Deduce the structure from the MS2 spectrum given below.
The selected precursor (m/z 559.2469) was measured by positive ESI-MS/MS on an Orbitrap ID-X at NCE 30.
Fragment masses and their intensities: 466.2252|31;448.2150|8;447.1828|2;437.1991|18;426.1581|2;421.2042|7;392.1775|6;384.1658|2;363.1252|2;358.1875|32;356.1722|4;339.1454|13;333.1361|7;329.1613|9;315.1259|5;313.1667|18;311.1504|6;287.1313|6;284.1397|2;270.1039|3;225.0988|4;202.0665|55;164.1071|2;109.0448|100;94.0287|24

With [M+H]+ as the ion type, we get M = 559.2469 - 1.0073 = 558.2396.
Formula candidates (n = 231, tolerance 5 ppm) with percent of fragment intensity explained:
C23H37ClFN8O3P -0.5 ppm, 100%
C25H34F4N6O2S -0.7 ppm, 100%
C21H33F2N10O4P +0.8 ppm, 100%
C30H31FN6O4 +1.0 ppm, 100%
Tie-break: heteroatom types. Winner C30H31FN6O4 (+1.0 ppm, RDBE 18); runner-up C25H34F4N6O2S needs more element kinds.
Interpretation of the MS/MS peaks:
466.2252 C25H29FN5O3+, loss of C5H3NO
448.2150 C25H27FN5O2+, loss of C5H5NO2
437.1991 C24H26FN4O3+, loss of C6H6N2O
421.2042 C24H26FN4O2+, loss of C6H6N2O2
358.1875 C18H24N5O3+, loss of C12H8FNO
339.1454 C18H19N4O3+, loss of C12H13FN2O
329.1613 C17H21N4O3+, loss of C13H11FN2O
109.0448 C7H6F+, loss of C23H26N6O4; fluorobenzyl
94.0287 C5H4NO+, loss of C25H28FN5O3
With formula C30H31FN6O4, the structure that explains the spectrum is COc1c(C)cc(NC(=O)c2nn(Cc3ccc(F)cc3)c3c2CN(C(=O)c2ccc[nH]2)CC3(C)C(N)=O)cc1C.
